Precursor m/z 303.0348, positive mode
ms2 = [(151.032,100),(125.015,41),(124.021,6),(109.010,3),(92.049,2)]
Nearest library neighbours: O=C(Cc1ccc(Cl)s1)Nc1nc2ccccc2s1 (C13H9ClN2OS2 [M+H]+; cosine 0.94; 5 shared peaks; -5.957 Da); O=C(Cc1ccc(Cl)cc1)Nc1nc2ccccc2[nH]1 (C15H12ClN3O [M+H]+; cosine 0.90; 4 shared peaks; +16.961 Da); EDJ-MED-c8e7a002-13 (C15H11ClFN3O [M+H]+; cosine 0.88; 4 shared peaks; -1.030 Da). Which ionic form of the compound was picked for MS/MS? [M+H]+. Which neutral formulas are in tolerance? C11H10O10 (+0.4 ppm), C13H4F6N2 (-1.1 ppm), C14H11N2O2PS (-1.2 ppm), C15H11ClN2OS (-1.8 ppm), C6H10F4O9 (+4.7 ppm); 35 CHNOPSFCl formulas within 5 ppm. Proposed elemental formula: C15H11ClN2OS. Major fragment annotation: 151.032 C7H7N2S+; 125.015 C7H6Cl+. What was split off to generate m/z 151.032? C8H5ClO. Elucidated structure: O=C(Cc1ccccc1Cl)Nc1nc2ccccc2s1. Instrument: Orbitrap ID-X. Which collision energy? NCE 60%.
